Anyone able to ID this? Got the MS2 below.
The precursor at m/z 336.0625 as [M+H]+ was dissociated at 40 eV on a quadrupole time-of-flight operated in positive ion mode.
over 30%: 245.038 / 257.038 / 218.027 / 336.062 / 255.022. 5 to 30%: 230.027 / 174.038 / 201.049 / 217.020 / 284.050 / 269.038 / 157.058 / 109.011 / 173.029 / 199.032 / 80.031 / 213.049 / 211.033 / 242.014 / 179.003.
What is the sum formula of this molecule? C15H11F2N3O2S. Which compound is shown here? 2-{2-[1-(2,2-difluoroethyl)-1H-pyrazol-4-yl]ethenyl}-1,3-benzothiazole-6-carboxylic acid. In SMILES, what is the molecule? O=C(O)c1ccc2nc(C=Cc3cnn(CC(F)F)c3)sc2c1.
